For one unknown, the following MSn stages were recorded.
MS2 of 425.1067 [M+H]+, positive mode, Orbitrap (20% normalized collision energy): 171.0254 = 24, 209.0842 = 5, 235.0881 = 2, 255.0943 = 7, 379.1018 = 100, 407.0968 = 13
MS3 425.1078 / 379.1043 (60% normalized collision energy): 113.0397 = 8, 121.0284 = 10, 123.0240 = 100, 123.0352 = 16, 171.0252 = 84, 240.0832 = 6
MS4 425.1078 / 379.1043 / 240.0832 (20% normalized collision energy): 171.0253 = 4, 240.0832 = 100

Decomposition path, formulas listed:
C20H20ClF2N2O4+, minus CH2O2 gives C19H18ClF2N2O2+, minus C7H6ClN gives C12H12F2NO2+
Question: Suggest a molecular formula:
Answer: C20H19ClF2N2O4
Question: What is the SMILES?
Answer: O(c1ccccc1C(=O)N1CCN(C(=O)C(O)c2ccccc2Cl)CC1)C(F)F
